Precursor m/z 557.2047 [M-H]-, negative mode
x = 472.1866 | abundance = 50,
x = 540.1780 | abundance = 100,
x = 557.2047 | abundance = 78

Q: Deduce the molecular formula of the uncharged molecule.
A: C27H31FN4O8
Q: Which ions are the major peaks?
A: 540.1780 C27H27FN3O8-
Q: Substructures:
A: amide, ketone, phenol, alcohol, tertiary amine, benzene ring, pyrrolidine
Q: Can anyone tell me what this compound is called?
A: Eravacycline
Q: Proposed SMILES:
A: CN(C)C1C(=O)C(C(N)=O)=C(O)C2(O)C(=O)C3=C(O)c4c(O)c(NC(=O)CN5CCCC5)cc(F)c4CC3CC12
Q: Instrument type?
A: Orbitrap ID-X
Q: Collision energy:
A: NCE 20%
